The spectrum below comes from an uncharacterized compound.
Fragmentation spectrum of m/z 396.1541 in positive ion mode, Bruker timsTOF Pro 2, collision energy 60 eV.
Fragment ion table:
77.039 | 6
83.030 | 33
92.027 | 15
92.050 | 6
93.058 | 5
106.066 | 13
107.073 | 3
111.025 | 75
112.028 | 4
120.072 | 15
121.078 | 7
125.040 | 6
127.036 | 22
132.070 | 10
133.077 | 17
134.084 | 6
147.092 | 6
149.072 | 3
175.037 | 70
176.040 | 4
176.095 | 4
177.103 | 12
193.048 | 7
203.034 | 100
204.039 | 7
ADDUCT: [M+H]+
FORMULA: C19H20F3N3O3
GROUPS: amide; benzene ring; pyridine; morpholine; trifluoromethyl
SMILES: O=C(NCc1cccc(N2CCOCC2)n1)c1cccc(OCC(F)(F)F)c1
NAME: N-{[6-(morpholin-4-yl)pyridin-2-yl]methyl}-3-(2,2,2-trifluoroethoxy)benzamide
